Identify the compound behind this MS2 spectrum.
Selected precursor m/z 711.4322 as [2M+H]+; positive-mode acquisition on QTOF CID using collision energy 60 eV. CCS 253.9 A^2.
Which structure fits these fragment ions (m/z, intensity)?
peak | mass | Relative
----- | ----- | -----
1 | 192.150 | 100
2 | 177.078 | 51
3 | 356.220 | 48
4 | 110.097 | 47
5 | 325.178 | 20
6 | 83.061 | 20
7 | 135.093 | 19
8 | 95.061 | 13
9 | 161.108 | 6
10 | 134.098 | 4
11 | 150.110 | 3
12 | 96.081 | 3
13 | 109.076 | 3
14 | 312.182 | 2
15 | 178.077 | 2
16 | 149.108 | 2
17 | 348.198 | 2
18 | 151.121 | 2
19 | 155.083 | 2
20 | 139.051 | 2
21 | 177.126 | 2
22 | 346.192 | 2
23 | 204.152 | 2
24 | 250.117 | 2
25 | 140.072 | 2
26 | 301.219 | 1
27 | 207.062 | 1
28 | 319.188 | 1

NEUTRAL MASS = 355.2121
PRECURSOR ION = C36H51N14O2+
FORMULA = C18H25N7O
RDBE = 10
GROUPS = tertiary amine; aniline nitrogen; piperidine; imidazole; pyrimidine
SMILES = Cc1noc2ncnc(N(C)CC3CCCN(C)C3c3cncn3C)c12
